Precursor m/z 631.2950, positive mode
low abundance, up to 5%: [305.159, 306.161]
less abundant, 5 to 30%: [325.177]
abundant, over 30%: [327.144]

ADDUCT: [2M+Na]+
FORMULA: C15H20N4O3
PRECURSOR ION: C30H40N8NaO6+
FRAGMENTS: 327.144 C15H20N4NaO3+
RDBE: 8
INSTRUMENT: Bruker timsTOF Pro 2
COLLISION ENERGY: 40 eV
CCS: 261.8
